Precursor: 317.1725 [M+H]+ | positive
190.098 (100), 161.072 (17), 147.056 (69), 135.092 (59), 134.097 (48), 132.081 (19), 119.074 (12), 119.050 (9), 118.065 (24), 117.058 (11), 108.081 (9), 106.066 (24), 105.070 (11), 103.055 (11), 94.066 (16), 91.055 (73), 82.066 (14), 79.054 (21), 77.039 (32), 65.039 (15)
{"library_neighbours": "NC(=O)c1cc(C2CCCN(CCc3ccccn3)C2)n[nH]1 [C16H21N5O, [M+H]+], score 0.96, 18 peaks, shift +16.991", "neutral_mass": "316.1648", "formula": "C15H20N6O2", "fragments": "190.098 C10H12N3O+; 147.056 C8H7N2O+; 135.092 C8H11N2+; 118.065 C8H8N+; 77.039 C6H5+", "smiles": "NC(=O)c1cc(C2CCCN(Cc3noc(C4CC4)n3)C2)n[nH]1", "instrument": "Bruker timsTOF Pro 2", "collision_energy": "60 eV", "ccs": "178.0"}
